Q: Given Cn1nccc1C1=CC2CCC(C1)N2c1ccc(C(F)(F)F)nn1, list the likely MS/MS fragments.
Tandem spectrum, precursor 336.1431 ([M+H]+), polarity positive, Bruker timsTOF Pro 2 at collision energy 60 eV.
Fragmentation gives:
# s (> 30 %)
91.0547 95.0610 117.0578 130.0657 131.0680 132.0698 145.0766 157.0766 158.0835
# m (5–30 %)
77.0394 79.0552 105.0703 106.0656 107.0612 115.0547 118.0618 173.1077 292.0810
